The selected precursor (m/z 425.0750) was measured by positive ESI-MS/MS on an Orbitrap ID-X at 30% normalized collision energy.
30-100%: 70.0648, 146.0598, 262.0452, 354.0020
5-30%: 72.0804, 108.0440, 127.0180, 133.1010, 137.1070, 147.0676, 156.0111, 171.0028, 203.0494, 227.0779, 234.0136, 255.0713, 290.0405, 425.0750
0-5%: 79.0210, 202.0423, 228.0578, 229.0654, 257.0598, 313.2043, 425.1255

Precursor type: [M+H]+. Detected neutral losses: C4H9N (pyrrolidine) to 354.0020. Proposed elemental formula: C19H21ClN2O3S2. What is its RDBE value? 10. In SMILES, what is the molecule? c1cc(S(=O)(=O)N2CCCC2)ccc1NC(=O)C(C)Sc1ccc(Cl)cc1. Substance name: 2-[(4-chlorophenyl)sulfanyl]-N-[4-(1-pyrrolidinylsulfonyl)phenyl]propanamide.
